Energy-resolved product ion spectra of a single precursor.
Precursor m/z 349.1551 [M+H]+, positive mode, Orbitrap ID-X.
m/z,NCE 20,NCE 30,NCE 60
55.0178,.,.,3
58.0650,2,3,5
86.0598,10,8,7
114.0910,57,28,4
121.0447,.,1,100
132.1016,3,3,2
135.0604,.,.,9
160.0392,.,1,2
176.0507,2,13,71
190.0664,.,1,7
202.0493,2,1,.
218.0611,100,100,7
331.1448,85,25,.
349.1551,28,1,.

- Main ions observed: 331.1448 C18H20FN2O3+; 218.0611 C12H9FNO2+; 176.0507 C10H7FNO+; 114.0910 C6H12NO+; 86.0598 C4H8NO+
- Give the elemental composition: C18H21FN2O4
- Give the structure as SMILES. O=C(CCc1ncc(-c2ccccc2F)o1)N1CCOCC1CCO
